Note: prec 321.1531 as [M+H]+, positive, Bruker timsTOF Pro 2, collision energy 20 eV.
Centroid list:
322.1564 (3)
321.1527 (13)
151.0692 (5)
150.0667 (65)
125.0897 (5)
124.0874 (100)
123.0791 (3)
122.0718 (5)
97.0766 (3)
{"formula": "C16H18F2N4O", "name": "1-[1-(2,5-difluorophenyl)propyl]-3-[(2-methylpyrimidin-4-yl)methyl]urea", "smiles": "CCC(NC(=O)NCc1ccnc(C)n1)c1cc(F)ccc1F"}
